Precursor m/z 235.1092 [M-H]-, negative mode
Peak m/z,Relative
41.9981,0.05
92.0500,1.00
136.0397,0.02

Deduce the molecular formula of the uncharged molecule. C12H16N2O3
Precursor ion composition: C12H15N2O3-
Product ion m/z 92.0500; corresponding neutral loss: C6H9NO3
Report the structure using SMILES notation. CC(C)(C)NC(=O)Nc1cccc(C(=O)O)c1
Instrument: Orbitrap ID-X
Energy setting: 60% (normalized)
